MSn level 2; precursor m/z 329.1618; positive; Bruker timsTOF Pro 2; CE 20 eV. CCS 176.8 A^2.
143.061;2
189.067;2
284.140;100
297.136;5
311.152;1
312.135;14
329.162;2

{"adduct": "[M+H]+", "formula": "C17H20N4O3", "fragments": "312.135 C17H18N3O3+; 297.136 C16H17N4O2+; 284.140 C16H18N3O2+", "smiles": "COCC1(C(N)=O)CCCN1C(=O)c1cc(-n2cccc2)ccn1"}
